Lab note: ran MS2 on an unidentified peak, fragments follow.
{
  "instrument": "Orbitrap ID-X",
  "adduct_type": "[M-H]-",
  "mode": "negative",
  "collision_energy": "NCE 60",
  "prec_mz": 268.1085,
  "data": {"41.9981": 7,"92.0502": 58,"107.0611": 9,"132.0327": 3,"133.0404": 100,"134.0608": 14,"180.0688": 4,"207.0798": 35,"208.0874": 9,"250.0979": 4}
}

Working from [M-H]-: M = 268.1085 + 1.0073 = 269.1158 Da.
The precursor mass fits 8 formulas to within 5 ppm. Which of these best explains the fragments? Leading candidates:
C10H16ClN7 +0.8 ppm, 29%
C15H15N3O2 -2.4 ppm, 100%
C10H15F4N3O +2.4 ppm, 48%
C8H12FN9O +3.3 ppm, 98%
Of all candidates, C15H15N3O2 explains the product ions best (-2.4 ppm, RDBE 10).
Peak-by-peak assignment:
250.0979 C15H12N3O-, loss of water (H2O)
208.0874 C13H10N3-, loss of C2H4O2
207.0798 C13H9N3-, loss of C2H5O2
180.0688 C12H8N2-, loss of C3H6NO2
134.0608 C8H8NO-, loss of C7H6N2O
133.0404 C7H5N2O-, loss of C8H9NO
107.0611 C6H7N2-, loss of C9H7NO2
92.0502 C6H6N-, loss of C9H8N2O2
41.9981 CNO-, loss of C14H14N2O; cyanate
Observed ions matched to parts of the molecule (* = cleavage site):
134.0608 *c1ccc(NC(C)=O)cc1
133.0404 *C(=O)Nc1ccccc1N
107.0611 *Nc1ccccc1N
92.0502 *c1ccccc1N
The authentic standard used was Tacedinaline, C15H15N3O2, SMILES c1cccc(N)c1NC(=O)c1ccc(NC(C)=O)cc1.
